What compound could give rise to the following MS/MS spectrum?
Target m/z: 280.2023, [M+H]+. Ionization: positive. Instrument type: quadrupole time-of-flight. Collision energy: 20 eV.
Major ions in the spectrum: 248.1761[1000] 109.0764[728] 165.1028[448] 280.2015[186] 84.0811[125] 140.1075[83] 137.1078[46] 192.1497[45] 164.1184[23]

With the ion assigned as [M+H]+, the free molecule has mass 280.2023 - 1.0073 = 279.1950.
Of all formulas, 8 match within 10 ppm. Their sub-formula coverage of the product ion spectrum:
C8H25N9S -1.2 ppm, 5%
C15H25N3O2 +1.2 ppm, 97%
C8H22FN9O +6.8 ppm, 29%
Formula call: C15H25N3O2 | +1.2 ppm | RDBE 5
Consistent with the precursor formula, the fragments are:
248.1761 C14H22N3O+, loss of methanol (CH4O)
165.1028 C9H13N2O+, loss of C6H13NO
140.1075 C8H14NO+, loss of C7H12N2O
109.0764 C6H9N2+, loss of C9H17NO2
84.0811 C5H10N+, loss of C10H16N2O2
Interpreted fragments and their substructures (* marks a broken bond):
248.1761 *C1(CNC(=O)C(C)Cc2c(C)n[nH]c2C)CCC1
165.1028 *C(=O)C(C)Cc1c(C)n[nH]c1C
140.1075 *C(C)C(=O)NCC1(*)CCC1
109.0764 *Cc1c(C)n[nH]c1C
Final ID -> COC1(CNC(=O)C(C)Cc2c(C)n[nH]c2C)CCC1 | C15H25N3O2
